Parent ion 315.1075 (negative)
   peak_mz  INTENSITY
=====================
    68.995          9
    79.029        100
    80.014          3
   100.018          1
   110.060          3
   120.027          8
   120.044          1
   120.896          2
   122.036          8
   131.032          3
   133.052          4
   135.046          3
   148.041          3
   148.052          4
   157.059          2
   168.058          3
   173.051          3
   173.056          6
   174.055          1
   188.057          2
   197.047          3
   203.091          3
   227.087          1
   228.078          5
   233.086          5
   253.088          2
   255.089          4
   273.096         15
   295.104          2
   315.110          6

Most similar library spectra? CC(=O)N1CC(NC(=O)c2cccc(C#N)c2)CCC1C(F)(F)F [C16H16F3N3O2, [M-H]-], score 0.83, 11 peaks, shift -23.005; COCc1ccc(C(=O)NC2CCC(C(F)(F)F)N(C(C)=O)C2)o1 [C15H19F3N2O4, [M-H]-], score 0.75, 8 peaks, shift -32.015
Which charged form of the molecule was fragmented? [M-H]-
Candidate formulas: C13H15F3N4O2 (+0.2 ppm), C8H21FN6O2S2 (-1.2 ppm), C17H23Cl2F (-4.1 ppm); 53 CHNOPSFCl formulas within 10 ppm
Give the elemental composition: C13H15F3N4O2
Q: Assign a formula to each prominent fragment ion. 273.096 C11H12F3N4O-, 79.029 C4H3N2-, 68.995 CF3-
Write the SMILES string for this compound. CC(=O)N1CC(NC(=O)c2cncnc2)CCC1C(F)(F)F
Instrument: Bruker timsTOF Pro 2
Which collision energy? 40 eV
CCS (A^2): 185.6
